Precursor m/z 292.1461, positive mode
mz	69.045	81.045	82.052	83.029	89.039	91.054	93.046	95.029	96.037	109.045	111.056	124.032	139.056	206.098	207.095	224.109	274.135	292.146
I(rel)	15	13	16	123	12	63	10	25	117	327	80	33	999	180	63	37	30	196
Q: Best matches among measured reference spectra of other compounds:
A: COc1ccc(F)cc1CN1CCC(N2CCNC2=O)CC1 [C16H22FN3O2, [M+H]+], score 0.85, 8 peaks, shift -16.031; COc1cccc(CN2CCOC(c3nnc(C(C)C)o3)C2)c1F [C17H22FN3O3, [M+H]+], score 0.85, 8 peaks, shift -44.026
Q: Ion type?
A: [M+H]+
Q: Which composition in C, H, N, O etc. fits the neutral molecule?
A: C15H18FN3O2
Q: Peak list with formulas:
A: 206.098 C12H13FNO+; 139.056 C8H8FO+; 109.045 C7H6F+; 96.037 C6H5F+; 83.029 C5H4F+
Q: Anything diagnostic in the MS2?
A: 109.045 = fluorobenzyl; 91.054 = benzyl/tropylium
Q: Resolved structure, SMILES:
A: COc1ccc(F)c(CNC2CC(O)C2n2cccn2)c1
Q: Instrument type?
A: Bruker timsTOF Pro 2
Q: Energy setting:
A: 20/40/60 eV combined
Q: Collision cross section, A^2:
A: 165.4
